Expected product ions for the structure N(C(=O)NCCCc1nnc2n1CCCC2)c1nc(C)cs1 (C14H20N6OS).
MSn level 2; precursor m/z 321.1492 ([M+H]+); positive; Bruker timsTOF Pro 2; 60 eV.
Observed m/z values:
207.124=392 = C10H15N4O+;164.118=869 = C9H14N3+;150.103=156 = C8H12N3+;149.095=80;141.012=142 = C5H5N2OS+;136.087=300 = C7H10N3+;122.072=1000 = C6H8N3+;115.034=40 = C4H7N2S+;114.002=40;95.048=25;94.065=38;93.058=23;82.066=22;68.050=29 = C4H6N+
